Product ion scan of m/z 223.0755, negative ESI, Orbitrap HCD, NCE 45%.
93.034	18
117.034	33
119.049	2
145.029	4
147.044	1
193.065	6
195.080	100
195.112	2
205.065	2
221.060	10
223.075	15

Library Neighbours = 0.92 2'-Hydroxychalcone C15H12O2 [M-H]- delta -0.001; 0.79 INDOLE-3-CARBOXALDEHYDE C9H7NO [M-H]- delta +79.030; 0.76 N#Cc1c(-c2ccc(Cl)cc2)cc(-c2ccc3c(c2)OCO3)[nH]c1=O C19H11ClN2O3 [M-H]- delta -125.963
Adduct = [M-H]-
Formula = C15H12O2
Neutral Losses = CO (carbon monoxide) to 195.080, C6H6 (benzene) to 145.029
Rdbe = 10
Groups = ketone; phenol; benzene ring
Name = 2-Hydroxychalcone
Smiles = O=C(C=Cc1ccccc1O)c1ccccc1
